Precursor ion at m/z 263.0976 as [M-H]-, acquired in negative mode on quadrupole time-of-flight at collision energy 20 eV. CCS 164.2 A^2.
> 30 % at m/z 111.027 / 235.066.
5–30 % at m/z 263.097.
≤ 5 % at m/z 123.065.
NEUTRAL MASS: 264.1045
FORMULA: C12H16N4OS
FRAGMENTS: 235.066 C10H11N4OS-, 111.027 C6H7S-
NEUTRAL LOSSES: C2H4 (ethylene) to 235.066
SMILES: CCc1ccc(C(=O)NCc2nncn2CC)s1
NAME: 5-ethyl-N-[(4-ethyl-4H-1,2,4-triazol-3-yl)methyl]thiophene-2-carboxamide
